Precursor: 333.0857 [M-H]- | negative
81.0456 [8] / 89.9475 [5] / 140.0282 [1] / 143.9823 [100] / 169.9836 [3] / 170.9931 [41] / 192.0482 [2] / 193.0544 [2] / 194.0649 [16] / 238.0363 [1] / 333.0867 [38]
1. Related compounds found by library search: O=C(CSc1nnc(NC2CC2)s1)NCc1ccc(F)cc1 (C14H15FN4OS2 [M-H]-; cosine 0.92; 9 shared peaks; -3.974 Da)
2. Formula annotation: C15H18N4OS2
3. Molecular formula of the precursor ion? C15H17N4OS2-
4. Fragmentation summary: 194.0649 C10H12NOS-, 143.9823 C4H4N2S2-
5. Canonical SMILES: CC(NC(=O)CSc1nnc(NC2CC2)s1)c1ccccc1
6. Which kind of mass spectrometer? Bruker timsTOF Pro 2
7. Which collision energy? 20/40/60 eV combined
8. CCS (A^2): 179.7
